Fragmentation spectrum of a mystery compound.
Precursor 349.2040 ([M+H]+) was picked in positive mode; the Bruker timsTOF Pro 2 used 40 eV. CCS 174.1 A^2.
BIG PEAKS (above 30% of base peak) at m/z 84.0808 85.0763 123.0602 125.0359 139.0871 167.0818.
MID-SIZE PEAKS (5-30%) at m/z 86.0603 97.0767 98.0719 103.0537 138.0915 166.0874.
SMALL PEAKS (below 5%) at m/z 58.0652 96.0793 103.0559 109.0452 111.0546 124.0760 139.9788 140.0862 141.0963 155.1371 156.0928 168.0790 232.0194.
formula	C18H25FN4O2
name	N-(2-{5-[(dimethylamino)methyl]-1,2,4-oxadiazol-3-yl}propan-2-yl)-3-(4-fluorophenyl)butanamide
smiles	CC(CC(=O)NC(C)(C)c1noc(CN(C)C)n1)c1ccc(F)cc1
